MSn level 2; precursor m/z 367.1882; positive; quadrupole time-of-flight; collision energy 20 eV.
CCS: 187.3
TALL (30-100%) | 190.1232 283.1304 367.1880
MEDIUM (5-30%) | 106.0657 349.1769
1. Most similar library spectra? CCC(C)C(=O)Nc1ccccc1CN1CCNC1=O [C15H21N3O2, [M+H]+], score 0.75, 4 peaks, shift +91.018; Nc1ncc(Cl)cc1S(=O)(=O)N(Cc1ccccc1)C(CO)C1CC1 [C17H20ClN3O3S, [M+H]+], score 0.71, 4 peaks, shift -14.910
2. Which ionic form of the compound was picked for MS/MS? [M+H]+
3. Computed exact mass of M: 366.1804
4. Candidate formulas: C12H27F4N4O2P (+0.4 ppm), C19H22N6O2 (+1.4 ppm), C13H24F2N6O4 (-4.9 ppm), C17H21F3N6 (+8.0 ppm), C14H20F2N10 (-8.5 ppm); 62 CHNOPSFCl formulas within 10 ppm
5. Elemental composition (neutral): C19H22N6O2
6. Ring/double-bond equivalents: 12
7. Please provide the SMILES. CCC(C)C(=O)Nc1cccc(CNC(=O)c2nc3nccc(C)n3n2)c1
8. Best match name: 7-methyl-N-{[3-(2-methylbutanamido)phenyl]methyl}-[1,2,4]triazolo[1,5-a]pyrimidine-2-carboxamide
